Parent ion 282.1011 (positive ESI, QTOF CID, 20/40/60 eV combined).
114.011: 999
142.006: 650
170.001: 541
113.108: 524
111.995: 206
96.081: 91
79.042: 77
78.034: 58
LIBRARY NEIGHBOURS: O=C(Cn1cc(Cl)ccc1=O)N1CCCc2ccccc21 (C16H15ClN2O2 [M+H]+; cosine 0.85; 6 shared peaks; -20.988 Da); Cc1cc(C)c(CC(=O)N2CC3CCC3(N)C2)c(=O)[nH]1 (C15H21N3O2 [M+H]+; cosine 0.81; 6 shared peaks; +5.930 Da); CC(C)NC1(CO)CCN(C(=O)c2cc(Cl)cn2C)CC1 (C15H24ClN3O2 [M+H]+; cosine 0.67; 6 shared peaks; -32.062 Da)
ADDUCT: [M+H]+
NEUTRAL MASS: 281.0931
FORMULA: C13H16ClN3O2
FRAGMENTS: 142.006 C6H5ClNO+, 114.011 C5H5ClN+, 113.108 C6H13N2+
NAME: 4-chloro-1-{[3-(3-methylbutyl)-1,2,4-oxadiazol-5-yl]methyl}-1,2-dihydropyridin-2-one
SMILES: CC(C)CCc1noc(Cn2ccc(Cl)cc2=O)n1
